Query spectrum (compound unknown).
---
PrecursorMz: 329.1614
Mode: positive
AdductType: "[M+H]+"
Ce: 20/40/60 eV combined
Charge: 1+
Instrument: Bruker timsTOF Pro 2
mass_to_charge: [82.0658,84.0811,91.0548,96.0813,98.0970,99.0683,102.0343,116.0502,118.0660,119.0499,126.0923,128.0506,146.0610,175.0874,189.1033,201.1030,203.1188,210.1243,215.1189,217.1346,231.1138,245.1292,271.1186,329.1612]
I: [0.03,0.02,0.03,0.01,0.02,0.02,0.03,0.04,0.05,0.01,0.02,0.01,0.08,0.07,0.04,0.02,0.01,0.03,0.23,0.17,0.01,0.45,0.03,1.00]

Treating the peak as [M+H]+ leaves a neutral of 329.1614 - 1.0073 = 328.1541 Da.
Searched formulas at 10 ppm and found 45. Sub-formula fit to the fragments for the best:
C17H20N4O3 +1.8 ppm, 98%
C11H21N8O2P +4.9 ppm, 100%
C10H17FN10O2 +6.5 ppm, 100%
Tie-break: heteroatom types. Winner C17H20N4O3 (+1.8 ppm, RDBE 10); runner-up C11H21N8O2P needs more element kinds.
Taking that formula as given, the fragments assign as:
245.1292 C14H17N2O2+, loss of C3H4N2O
217.1346 C13H17N2O+, loss of C4H4N2O2
215.1189 C13H15N2O+, loss of C4H6N2O2
189.1033 C11H13N2O+, loss of C6H8N2O2
175.0874 C10H11N2O+, loss of C7H10N2O2
146.0610 C9H8NO+, loss of C8H13N3O2
118.0660 C8H8N+, loss of C9H13N3O3
116.0502 C8H6N+, loss of C9H15N3O3
102.0343 C7H4N+, loss of C10H17N3O3
Explained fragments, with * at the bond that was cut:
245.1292 *C1CN(CCOc2cccc(C#N)c2)CC(C)O1
217.1346 *CN(CCOc1cccc(C#N)c1)CC(*)C
215.1189 *CN(CCOc1cccc(C#N)c1)CC(*)C
189.1033 *CN(C*)CCOc1cccc(C#N)c1
Spectrum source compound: Cc1noc(C2CN(CCOc3cccc(C#N)c3)CC(C)O2)n1, C17H20N4O3.
